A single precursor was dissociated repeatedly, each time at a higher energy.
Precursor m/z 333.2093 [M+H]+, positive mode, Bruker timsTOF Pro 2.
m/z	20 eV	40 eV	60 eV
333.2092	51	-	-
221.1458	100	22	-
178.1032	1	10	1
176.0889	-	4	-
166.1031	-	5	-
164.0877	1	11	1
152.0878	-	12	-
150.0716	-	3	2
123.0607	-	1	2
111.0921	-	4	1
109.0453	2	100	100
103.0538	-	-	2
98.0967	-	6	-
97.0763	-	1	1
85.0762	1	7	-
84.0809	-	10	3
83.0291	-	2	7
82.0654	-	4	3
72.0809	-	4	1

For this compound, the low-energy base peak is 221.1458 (C13H18FN2+) and the high-energy base peak is 109.0453 (C7H6F+).
fragments	221.1458 C13H18FN2+, 164.0877 C10H11FN+, 152.0878 C9H11FN+, 109.0453 C7H6F+, 84.0809 C5H10N+
formula	C18H25FN4O
smiles	CCCc1noc(CN2CCCN(Cc3ccc(F)cc3)CC2)n1
